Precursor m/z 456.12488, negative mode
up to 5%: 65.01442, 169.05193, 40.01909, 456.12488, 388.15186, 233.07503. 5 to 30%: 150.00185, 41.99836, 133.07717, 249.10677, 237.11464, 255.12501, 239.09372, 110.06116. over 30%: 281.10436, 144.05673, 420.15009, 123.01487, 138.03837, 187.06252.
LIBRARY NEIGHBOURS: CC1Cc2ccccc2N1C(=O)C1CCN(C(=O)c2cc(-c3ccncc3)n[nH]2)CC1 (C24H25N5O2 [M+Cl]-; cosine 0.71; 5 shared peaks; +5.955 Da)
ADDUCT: [M+Cl]-
CANDIDATE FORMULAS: C17H23F4N5OS (-1.1 ppm), C18H29Cl2F4NO (-1.8 ppm), C15H33Cl2N3O4S (-3.3 ppm), C22H23N5O2S (-4.2 ppm); 78 CHNOPSFCl formulas within 5 ppm
FORMULA: C22H23N5O2S
FRAGMENTS: 420.15009 C22H22N5O2S-; 281.10436 C15H13N4O2-; 144.05673 C8H6N3-; 138.03837 C7H8NS-; 123.01487 C6H5NS-
NEUTRAL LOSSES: ClH (hydrogen chloride) to 420.15009
NAME: N-[3-(METHYLSULFANYL)PHENYL]-1-[5-(PYRIDIN-4-YL)-1H-PYRAZOLE-3-CARBONYL]PIPERIDINE-4-CARBOXAMIDE
SMILES: CSc1cccc(NC(=O)C2CCN(C(=O)c3cc(-c4ccncc4)n[nH]3)CC2)c1
INSTRUMENT: Orbitrap ID-X, MSn scans merged into one pseudo-MS2
COLLISION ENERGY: NCE 15/20/40/60 merged
